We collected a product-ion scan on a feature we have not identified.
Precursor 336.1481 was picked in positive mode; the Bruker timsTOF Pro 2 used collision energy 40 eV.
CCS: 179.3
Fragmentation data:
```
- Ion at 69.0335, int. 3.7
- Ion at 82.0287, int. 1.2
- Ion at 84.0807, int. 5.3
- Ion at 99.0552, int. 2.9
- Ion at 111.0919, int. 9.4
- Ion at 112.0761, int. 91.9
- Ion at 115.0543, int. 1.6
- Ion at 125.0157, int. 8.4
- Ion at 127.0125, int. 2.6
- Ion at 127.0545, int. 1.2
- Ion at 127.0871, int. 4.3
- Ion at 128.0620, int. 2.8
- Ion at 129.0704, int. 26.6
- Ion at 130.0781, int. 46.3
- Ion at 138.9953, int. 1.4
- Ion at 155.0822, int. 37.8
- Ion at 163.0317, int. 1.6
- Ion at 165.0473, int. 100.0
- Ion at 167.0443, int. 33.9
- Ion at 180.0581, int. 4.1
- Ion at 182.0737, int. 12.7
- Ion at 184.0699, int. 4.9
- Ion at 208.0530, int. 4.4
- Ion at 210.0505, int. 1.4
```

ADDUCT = [M+H]+
PRECURSOR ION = C17H23ClN3O2+
FRAGMENTS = 165.0473 C10H10Cl+; 155.0822 C7H11N2O2+; 130.0781 C10H10+; 129.0704 C10H9+; 112.0761 C6H10NO+
DIAGNOSTIC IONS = 125.0157 = chlorobenzyl
FORMULA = C17H22ClN3O2
GROUPS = lactam; urea; benzene ring; pyrrolidine; aryl chloride
SMILES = O=C1CCCN1CCNC(=O)N1CCCC1c1cccc(Cl)c1
